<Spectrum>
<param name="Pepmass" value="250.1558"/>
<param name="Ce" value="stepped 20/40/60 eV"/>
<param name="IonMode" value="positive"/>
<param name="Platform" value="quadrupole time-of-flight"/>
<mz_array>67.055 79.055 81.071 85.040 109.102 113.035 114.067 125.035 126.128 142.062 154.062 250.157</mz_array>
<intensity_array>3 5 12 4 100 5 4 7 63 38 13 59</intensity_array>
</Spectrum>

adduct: [M+H]+
neutral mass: 249.1477
fragments: 154.062 C6H8N3O2+, 142.062 C5H8N3O2+, 126.128 C8H16N+, 109.102 C8H13+, 81.071 C6H9+
formula: C13H19N3O2
groups: urea
name: 1-(3-methyl-1,2-oxazol-4-yl)-3-{spiro[2.5]octan-1-yl}urea
smiles: Cc1nocc1NC(=O)NC1CC12CCCCC2
